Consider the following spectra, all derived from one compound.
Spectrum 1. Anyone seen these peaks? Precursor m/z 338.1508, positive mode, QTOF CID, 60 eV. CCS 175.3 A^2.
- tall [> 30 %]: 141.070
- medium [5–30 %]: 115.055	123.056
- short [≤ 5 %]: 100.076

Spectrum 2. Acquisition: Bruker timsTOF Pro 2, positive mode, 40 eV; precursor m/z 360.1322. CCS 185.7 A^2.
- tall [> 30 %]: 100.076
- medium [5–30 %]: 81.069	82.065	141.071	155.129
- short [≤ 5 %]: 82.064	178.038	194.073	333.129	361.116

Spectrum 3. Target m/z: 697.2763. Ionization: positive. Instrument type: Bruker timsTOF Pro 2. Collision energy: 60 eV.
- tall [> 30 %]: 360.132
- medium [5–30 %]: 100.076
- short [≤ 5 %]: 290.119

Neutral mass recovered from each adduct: 337.1435 from 338.1508 as [M+H]+, 337.1430 from 360.1322 as [M+Na]+, 337.1435 from 697.2763 as [2M+Na]+.
{"formula": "C19H19N3O3", "fragments": "from the [M+Na]+ precursor, 178.038 C9H5N3Na+, 141.071 C11H9+, 100.076 C5H10NO+, 82.065 C5H8N+", "smiles": "O=C(Cc1ccc2ccccc2c1)NC1(c2ncon2)CCOCC1"}
